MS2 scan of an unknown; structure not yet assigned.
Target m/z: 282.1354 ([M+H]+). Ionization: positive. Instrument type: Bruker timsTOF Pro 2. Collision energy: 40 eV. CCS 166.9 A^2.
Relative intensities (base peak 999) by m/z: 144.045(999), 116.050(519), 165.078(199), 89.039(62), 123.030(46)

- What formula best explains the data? C15H15N5O
- Which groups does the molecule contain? amide; pyridine
- Deduced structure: O=C(Nc1nnc2n1CCCC2)c1cc2ccccn2c1
